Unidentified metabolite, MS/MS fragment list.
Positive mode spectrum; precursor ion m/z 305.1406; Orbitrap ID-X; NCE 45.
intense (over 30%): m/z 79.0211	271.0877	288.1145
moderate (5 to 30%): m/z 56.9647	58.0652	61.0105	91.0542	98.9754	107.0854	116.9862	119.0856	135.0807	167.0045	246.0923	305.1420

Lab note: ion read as [M+H]+, so M = 305.1406 - 1.0073 = 304.1333 Da.
The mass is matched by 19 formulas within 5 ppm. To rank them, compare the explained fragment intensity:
C15H17FN4O2 -0.8 ppm, 50%
C18H16N4O +3.0 ppm, 50%
C8H14F2N10O +4.3 ppm, 50%
C10H18ClFN8 +2.1 ppm, 49%
Both C18H16N4O and C15H17FN4O2 annotate the same product ions, yet the formula is C18H16N4O (+3.0 ppm, RDBE 13).
The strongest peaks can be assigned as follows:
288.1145 C18H14N3O+, loss of ammonia (H3N)
271.0877 C18H11N2O+, loss of H6N2
246.0923 C17H12NO+, loss of CH5N3
Structure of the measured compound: Furamidine, C18H16N4O, N=C(N)c1ccc(-c2ccc(-c3ccc(C(=N)N)cc3)o2)cc1.
State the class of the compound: Organoheterocyclic compounds > Furans > Diphenylfurans
